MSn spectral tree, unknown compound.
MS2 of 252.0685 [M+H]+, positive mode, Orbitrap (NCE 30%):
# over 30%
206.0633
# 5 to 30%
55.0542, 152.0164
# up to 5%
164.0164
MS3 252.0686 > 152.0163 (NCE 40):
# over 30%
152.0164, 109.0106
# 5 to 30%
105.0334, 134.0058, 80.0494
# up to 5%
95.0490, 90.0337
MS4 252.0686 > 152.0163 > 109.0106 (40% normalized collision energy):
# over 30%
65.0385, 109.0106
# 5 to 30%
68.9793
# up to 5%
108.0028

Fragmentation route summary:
C12H14NO3S+ -(C5H8O2)-> C7H6NOS+ -(CHNO)-> C6H5S+
Q: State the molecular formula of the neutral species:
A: C12H13NO3S
Q: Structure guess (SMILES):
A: CC(C)C(C(=O)O)n1sc2ccccc2c1=O
